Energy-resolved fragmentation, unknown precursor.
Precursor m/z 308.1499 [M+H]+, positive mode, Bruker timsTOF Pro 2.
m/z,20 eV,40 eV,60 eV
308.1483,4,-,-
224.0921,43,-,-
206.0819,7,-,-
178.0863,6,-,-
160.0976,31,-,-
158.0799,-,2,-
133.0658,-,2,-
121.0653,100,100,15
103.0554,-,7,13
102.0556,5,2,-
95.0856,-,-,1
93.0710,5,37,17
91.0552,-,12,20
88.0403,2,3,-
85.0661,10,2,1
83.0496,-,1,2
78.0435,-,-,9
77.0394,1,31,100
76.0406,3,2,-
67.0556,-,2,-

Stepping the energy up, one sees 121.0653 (C8H9O+) lose its lead to 77.0394 (C6H5+).
{"fragments": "224.0921 C11H14NO4+, 160.0976 C7H14NO3+, 121.0653 C8H9O+, 103.0554 C8H7+, 93.0710 C7H9+, 91.0552 C7H7+, 85.0661 C5H9O+, 77.0394 C6H5+", "formula": "C16H21NO5", "smiles": "CC(Oc1ccccc1)C(=O)N(CC(=O)O)C1CCOCC1"}
